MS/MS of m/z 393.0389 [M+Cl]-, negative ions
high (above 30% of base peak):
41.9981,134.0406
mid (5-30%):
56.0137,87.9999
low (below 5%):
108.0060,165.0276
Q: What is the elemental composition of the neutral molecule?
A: C14H10F4N4O3
Q: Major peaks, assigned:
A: 165.0276 C5H4F3N2O-; 41.9981 CNO-
Q: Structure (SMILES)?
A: O=c1onc(Cc2ccc(F)cc2)n1Cc1nc(CC(F)(F)F)no1
Q: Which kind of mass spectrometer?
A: Orbitrap ID-X
Q: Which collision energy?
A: NCE 60%
